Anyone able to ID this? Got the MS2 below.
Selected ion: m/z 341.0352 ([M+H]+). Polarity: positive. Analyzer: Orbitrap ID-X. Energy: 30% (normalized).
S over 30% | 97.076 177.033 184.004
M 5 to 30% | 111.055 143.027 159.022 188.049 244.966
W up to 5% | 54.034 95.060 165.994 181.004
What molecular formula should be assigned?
C10H11F3N4O2S2
Moieties:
sulfonamide, pyrazole, thiazole, trifluoromethyl
Compound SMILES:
Cc1cnn(C)c1S(=O)(=O)NCc1nc(C(F)(F)F)cs1
